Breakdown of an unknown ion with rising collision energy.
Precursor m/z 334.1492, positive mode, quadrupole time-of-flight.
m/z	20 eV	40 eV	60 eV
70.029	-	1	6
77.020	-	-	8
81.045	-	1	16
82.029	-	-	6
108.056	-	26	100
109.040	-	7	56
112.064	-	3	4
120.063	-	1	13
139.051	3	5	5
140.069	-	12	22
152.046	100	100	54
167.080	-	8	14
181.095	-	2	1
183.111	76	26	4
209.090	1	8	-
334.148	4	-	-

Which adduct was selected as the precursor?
[M+H]+
Peak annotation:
183.111 C7H14F3N2+; 167.080 C6H10F3N2+; 152.046 C6H6N3O2+; 140.069 C5H9F3N+; 120.063 C5H8F2N+; 81.045 C4H5N2+
Assigned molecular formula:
C13H18F3N5O2
Annotated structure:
COc1nccc(NC(=O)N2CCN(C(C)C(F)(F)F)CC2)n1
